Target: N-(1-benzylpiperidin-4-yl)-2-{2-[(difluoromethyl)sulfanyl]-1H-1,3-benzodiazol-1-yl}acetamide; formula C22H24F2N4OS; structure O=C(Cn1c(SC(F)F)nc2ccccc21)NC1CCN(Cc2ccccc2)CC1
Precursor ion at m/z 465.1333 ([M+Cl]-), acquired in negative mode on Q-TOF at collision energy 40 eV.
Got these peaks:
| m/z | rel. int. | ion |
|---|---|---|
| 82.9773 | 269 | CHF2S- |
| 189.0129 | 89 | C9H5N2OS- |
| 232.1218 | 26 |  |
| 291.1308 | 30 |  |
| 345.1683 | 52 |  |
| 345.1771 | 48 |  |
| 379.1593 | 999 | C21H23N4OS- |
| 380.1585 | 26 |  |
